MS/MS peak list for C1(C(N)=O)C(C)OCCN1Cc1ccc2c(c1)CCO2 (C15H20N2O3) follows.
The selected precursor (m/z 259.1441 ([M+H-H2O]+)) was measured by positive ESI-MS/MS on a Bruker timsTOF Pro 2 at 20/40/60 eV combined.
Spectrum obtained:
# MZ	Rel. Int.	assignment
95.013	100	C5H3O2+
214.087	92	C13H12NO2+
148.113	35	C10H14N+
133.089	20	C9H11N+
259.146	13	C15H19N2O2+
103.055	11	C8H7+
91.055	11	C7H7+
132.081	10	C9H10N+
77.039	8	C6H5+
105.070	6	C8H9+
79.042	4	C5H5N+
104.062	4	C8H8+
185.071	3	C11H9N2O+
118.065	2	C8H8N+
186.079	2	C11H10N2O+
94.029	2	C5H4NO+
Ion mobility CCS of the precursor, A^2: 161.4
